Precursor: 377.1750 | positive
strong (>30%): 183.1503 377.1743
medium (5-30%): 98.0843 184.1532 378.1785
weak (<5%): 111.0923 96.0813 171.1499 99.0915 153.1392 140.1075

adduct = [M+H]+
neutral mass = 376.1666
formula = C19H25ClN4O2
name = 1-{2-[3-(3-chlorophenyl)-1,2,4-oxadiazol-5-yl]ethyl}-4-(oxan-4-yl)piperazine
smiles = Clc1cccc(-c2noc(CCN3CCN(C4CCOCC4)CC3)n2)c1
instrument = Bruker timsTOF Pro 2
collision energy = 20/40/60 eV combined
ccs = 189.4
